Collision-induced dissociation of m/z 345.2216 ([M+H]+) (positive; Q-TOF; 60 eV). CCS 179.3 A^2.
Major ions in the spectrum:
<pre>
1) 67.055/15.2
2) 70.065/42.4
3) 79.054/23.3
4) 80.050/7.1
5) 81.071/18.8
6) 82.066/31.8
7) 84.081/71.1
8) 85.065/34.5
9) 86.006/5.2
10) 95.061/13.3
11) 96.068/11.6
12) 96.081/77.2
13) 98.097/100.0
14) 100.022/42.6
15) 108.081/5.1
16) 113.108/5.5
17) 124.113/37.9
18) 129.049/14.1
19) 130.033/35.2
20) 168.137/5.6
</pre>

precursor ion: C17H33N2O3S+
fragments: 100.022 C4H6NS+, 98.097 C6H12N+, 96.081 C6H10N+, 84.081 C5H10N+, 70.065 C4H8N+
formula: C17H32N2O3S
rdbe: 3
smiles: C=CCC(C)C(C)NC1CCN(S(=O)(=O)C2CCOCC2)CC1
